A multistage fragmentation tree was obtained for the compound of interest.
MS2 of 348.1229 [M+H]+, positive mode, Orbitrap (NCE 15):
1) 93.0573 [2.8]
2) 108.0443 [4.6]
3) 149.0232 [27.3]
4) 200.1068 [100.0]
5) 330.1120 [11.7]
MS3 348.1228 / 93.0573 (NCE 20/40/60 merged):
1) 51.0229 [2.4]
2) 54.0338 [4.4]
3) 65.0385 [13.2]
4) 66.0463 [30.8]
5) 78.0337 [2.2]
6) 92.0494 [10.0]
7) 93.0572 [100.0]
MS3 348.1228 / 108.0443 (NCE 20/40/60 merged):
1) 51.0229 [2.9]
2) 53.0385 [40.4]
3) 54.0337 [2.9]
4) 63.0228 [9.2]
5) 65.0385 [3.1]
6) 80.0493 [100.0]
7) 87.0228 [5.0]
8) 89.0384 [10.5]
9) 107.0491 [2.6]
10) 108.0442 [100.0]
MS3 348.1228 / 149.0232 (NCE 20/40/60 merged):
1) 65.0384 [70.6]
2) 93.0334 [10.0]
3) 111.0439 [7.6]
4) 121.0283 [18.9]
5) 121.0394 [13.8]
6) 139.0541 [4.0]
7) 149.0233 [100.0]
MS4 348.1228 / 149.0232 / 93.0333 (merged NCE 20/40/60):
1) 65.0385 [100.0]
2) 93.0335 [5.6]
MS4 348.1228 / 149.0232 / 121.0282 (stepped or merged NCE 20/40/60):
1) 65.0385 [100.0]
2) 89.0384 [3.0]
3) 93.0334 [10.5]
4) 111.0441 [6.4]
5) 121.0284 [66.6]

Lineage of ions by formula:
C21H18NO4+, minus C15H11O4 gives C6H7N+
C21H18NO4+, minus C15H12O3 gives C6H6NO+
C21H18NO4+, minus C13H13NO gives C8H5O3+, minus C2O2 gives C6H5O+
C21H18NO4+, minus C13H13NO gives C8H5O3+, minus CO gives C7H5O2+
Identify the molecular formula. C21H17NO4
Translate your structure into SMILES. c1ccc(C(=O)O)c(C(=O)Nc2ccc(Oc3ccc(C)cc3)cc2)c1
Name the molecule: 2-[[4-(4-methylphenoxy)phenyl]carbamoyl]benzoic acid
